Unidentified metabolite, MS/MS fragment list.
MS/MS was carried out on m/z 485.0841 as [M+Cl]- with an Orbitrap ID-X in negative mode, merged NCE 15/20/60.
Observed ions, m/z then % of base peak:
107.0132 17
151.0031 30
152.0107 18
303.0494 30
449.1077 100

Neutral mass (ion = [M+Cl]-): 485.0841 - 34.9694 = 450.1147 Da.
Within 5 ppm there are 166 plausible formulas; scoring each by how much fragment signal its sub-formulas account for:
C14H19FN6O10 +0.1 ppm, 100%
C20H25F3O4S2 +0.1 ppm, 100%
C18H14N10O5 -0.4 ppm, 100%
C21H22O11 -3.4 ppm, 100%
Parsimony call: C21H22O11 (-3.4 ppm, RDBE 11) beats C18H14N10O5, which covers the fragments equally but needs more heteroatom kinds.
Going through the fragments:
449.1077 C21H21O11-, loss of hydrogen chloride (ClH)
152.0107 C7H4O4-, loss of C14H18ClO7
151.0031 C7H3O4-, loss of C14H19ClO7
107.0132 C6H3O2-, loss of C15H19ClO9
Cleaved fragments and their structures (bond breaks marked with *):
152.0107 *Oc1cc(O)cc(O)c1C(*)=O
151.0031 *Oc1cc(O)cc(O)c1C(*)=O
107.0132 *c1ccc(O)c(O)c1
To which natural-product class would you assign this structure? Shikimates and Phenylpropanoids; Flavonoids
Occurrence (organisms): Smilax glabra, Vitis vinifera and others
The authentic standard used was Astilbin, C21H22O11, SMILES CC1OC(OC2C(=O)c3c(O)cc(O)cc3OC2c2ccc(O)c(O)c2)C(O)C(O)C1O.
A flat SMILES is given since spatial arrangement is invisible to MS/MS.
